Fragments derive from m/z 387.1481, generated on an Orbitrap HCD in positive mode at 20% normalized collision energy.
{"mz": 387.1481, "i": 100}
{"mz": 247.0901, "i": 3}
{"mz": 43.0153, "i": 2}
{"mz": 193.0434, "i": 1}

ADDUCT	[M+H]+
NEUTRAL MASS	386.1413
CANDIDATE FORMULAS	C19H22N4O3S (-1.1 ppm), C19H19F5N2O (-2.4 ppm), C12H22N10OS2 (-2.9 ppm), C13H28Cl2N6OS (-3.7 ppm); 58 CHNOPSFCl formulas within 5 ppm
FORMULA	C19H22N4O3S
PRECURSOR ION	C19H23N4O3S+
FRAGMENTS	247.0901 C13H15N2OS+
SMILES	COc1ccc2sc(N3CCC(N4CC(=O)N(C5CC5)C4=O)CC3)nc2c1
